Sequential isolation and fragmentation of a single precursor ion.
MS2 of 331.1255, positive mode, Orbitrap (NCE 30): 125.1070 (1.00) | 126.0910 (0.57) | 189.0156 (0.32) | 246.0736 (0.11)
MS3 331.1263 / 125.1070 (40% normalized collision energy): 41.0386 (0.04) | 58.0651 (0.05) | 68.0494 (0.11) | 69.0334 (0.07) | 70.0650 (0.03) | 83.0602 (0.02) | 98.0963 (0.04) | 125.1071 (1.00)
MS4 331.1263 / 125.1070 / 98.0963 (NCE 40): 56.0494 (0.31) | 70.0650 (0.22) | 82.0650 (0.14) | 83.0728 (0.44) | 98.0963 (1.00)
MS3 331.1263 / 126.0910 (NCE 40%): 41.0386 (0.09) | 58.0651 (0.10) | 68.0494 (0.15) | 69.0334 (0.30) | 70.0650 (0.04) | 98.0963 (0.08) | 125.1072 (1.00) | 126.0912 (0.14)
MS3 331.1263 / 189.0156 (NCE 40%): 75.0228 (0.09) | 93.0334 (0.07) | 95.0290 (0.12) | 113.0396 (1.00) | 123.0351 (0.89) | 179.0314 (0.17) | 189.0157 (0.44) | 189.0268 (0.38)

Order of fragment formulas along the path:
C15H18F3N2O3+, minus C8H5F3O3 gives C7H13N2+, minus CHN gives C6H12N+
C15H18F3N2O3+, minus C8H6F3NO2 gives C7H12NO+
C15H18F3N2O3+, minus C7H14N2O gives C8H4F3O2+
1. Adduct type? [M+H]+
2. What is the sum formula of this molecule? C15H17F3N2O3
3. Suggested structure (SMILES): CC(CN1CCCC1=O)NC(=O)c1ccc(OC(F)(F)F)cc1
